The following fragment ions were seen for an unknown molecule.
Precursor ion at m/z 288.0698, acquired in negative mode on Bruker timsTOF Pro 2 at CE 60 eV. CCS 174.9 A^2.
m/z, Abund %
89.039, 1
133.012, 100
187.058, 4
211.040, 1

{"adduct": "[M-H]-", "formula": "C15H15NO3S", "smiles": "O=C(O)C1CCN(C(=O)c2csc3ccccc23)CC1", "name": "1-(1-benzothiophene-3-carbonyl)piperidine-4-carboxylic acid"}
